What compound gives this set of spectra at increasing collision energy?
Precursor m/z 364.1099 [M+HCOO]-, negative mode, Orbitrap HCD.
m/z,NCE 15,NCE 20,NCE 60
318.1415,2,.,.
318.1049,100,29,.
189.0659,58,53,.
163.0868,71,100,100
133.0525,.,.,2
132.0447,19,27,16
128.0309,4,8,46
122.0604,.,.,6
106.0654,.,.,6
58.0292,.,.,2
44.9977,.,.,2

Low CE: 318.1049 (C16H14F2N3O2-) most intense. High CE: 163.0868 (C9H11N2O-) most intense.
1. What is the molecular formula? C16H15F2N3O2
2. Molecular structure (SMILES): CNC(=O)Cc1ccc(NC(=O)Nc2c(F)cccc2F)cc1
